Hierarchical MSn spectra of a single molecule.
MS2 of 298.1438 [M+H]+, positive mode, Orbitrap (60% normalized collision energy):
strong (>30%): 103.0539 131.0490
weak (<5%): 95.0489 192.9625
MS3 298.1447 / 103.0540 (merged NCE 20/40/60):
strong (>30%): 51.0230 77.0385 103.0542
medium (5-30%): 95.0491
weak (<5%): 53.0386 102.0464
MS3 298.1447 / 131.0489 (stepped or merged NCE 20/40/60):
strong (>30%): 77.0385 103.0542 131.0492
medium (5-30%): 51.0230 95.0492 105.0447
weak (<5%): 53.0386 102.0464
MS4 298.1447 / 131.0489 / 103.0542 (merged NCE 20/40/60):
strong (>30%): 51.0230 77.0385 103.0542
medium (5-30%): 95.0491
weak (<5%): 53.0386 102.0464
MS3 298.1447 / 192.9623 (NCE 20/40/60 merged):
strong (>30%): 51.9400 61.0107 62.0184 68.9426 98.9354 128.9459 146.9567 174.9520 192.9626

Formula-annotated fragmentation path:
C18H20NO3+, minus C10H13NO3 gives C8H7+
C18H20NO3+, minus C9H13NO2 gives C9H7O+, minus CO gives C8H7+
formula	C18H19NO3
smiles	COc1ccc(C(O)CNC(=O)C=Cc2ccccc2)cc1
name	(-)-aegeline
